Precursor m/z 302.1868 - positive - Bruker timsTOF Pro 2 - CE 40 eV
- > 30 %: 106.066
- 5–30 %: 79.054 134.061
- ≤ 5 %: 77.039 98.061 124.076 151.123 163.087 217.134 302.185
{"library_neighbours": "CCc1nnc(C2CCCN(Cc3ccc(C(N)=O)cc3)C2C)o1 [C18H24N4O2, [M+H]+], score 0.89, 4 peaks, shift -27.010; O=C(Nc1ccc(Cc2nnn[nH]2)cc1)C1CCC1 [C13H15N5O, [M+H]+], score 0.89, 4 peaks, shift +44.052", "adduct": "[M+H]+", "candidate_formulas": "C9H25ClFN7O (+0.7 ppm), C17H23N3O2 (+1.6 ppm), C11H25F2N3O4 (-5.9 ppm); 15 CHNOPSFCl formulas within 10 ppm", "formula": "C17H23N3O2", "fragments": "134.061 C8H8NO+, 106.066 C7H8N+, 79.054 C6H7+, 77.039 C6H5+", "rdbe": "8", "smiles": "Cc1cnc(C(=O)N2CCCC(N3CCCC3=O)C2)c(C)c1"}
